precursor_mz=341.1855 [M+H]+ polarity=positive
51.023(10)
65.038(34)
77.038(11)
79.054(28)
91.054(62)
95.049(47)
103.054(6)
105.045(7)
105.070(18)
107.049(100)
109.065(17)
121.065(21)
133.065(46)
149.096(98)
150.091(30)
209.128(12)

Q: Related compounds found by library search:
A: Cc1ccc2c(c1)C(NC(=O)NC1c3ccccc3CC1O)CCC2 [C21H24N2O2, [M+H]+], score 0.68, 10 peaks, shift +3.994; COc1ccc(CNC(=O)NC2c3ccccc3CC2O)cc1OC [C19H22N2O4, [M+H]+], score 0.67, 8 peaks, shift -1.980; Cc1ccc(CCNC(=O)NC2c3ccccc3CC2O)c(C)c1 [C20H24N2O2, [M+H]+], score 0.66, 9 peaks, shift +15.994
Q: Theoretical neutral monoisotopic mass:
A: 340.1787
Q: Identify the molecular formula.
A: C20H24N2O3
Q: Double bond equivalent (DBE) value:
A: 10
Q: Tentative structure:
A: CC(C)Oc1ccccc1CNC(=O)NC1c2ccccc2CC1O
Q: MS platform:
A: Orbitrap ID-X, MSn scans merged into one pseudo-MS2
Q: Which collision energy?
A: stepped or merged NCE 15/20/40/60
